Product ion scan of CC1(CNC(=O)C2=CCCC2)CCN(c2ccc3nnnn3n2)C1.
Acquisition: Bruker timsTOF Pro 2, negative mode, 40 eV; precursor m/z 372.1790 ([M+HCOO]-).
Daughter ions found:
30-100% | 91.0294; 110.0609 [C6H8NO-]; 134.0607 [C8H8NO-]; 145.0533; 172.0642 [C8H6N5-]; 326.1735 [C16H20N7O-]
5-30% | 104.0387; 131.0617; 132.0573; 148.0514; 148.0894; 164.1088 [C10H14NO-]
Collision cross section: 190.3
